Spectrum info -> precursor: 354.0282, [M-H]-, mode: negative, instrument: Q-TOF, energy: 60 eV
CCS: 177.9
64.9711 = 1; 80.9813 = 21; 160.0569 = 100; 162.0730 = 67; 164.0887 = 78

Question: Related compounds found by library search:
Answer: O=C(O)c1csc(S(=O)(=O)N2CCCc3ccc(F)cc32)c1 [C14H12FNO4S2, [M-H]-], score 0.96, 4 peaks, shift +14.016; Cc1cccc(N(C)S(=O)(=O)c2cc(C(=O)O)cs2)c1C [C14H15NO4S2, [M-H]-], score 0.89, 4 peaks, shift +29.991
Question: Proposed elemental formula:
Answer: C15H14FNO4S2
Question: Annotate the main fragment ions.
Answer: 164.0887 C10H11FN-; 162.0730 C10H9FN-
Question: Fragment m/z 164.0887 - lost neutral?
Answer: C5H2O4S2
Question: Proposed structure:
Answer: C(=O)(O)c1csc(S(=O)(=O)N2CCCc3cc(C)cc(F)c32)c1
